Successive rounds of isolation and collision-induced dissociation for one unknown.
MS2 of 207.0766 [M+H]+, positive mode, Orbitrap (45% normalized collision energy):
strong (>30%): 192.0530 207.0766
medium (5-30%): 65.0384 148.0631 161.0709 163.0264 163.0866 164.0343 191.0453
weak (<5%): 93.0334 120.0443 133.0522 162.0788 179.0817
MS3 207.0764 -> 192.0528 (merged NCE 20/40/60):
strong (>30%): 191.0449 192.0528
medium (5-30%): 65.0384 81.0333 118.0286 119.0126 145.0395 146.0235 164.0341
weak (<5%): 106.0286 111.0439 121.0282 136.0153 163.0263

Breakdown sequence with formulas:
C10H11N2O3+ -(CH3)-> C9H8N2O3+
{"formula": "C10H10N2O3", "smiles": "CN(C)c1nc2cc(C(=O)O)ccc2o1"}
